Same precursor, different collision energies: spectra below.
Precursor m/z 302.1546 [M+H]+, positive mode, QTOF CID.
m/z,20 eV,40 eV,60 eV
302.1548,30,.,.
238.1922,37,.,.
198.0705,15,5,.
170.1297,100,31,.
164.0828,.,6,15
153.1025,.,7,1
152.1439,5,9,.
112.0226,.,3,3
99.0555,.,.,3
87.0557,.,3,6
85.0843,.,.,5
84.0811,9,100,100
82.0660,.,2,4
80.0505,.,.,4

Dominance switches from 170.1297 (C8H16N3O+) to 84.0811 (C5H10N+) across the collision energy range.
1. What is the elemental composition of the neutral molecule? C13H23N3O3S
2. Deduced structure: CC1CC(S(=O)(=O)N2CCCC(N3CCNC3=O)C2)C1
